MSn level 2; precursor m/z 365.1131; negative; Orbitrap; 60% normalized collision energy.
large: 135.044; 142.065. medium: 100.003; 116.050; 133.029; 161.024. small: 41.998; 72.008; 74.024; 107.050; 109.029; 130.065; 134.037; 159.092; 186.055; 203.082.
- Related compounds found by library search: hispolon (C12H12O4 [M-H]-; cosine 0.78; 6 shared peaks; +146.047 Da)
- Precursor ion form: [M-H]-
- What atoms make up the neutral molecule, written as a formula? C20H18N2O5
- Write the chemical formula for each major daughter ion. 161.024 C9H5O3-, 142.065 C10H8N-, 135.044 C8H7O2-
- m/z 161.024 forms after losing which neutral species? C11H12N2O2
- Identity: N-Caffeoyltryptophan
- Write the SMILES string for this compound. c1(C=CC(=O)NC(Cc2c[nH]c3ccccc23)C(=O)O)ccc(O)c(O)c1
- Which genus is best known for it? Coffea
